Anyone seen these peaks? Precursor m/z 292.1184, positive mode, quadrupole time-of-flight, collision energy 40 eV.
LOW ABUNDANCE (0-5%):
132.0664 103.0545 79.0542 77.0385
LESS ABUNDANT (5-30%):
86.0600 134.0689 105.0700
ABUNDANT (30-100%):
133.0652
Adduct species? [M+H]+. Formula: C15H17NO5. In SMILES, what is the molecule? O=C(O)C1CN(C(=O)Cc2ccc3c(c2)CCO3)CCO1.
